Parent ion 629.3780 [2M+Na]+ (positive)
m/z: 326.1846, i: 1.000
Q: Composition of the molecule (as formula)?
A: C17H25N3O2
Q: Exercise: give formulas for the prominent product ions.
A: 326.1846 C17H25N3NaO2+
Q: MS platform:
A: Bruker timsTOF Pro 2
Q: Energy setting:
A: 20/40/60 eV combined
Q: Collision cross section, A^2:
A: 266.7
